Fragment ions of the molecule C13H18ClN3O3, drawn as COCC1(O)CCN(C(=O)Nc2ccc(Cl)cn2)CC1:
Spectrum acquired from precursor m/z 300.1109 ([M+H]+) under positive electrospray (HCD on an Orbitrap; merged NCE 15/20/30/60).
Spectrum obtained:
strong (>30%): 96.0805 128.1069 130.0053 146.1174 155.0006 300.1108
medium (5-30%): 67.0539 68.0492 79.0539 81.0570 94.0648 282.1004
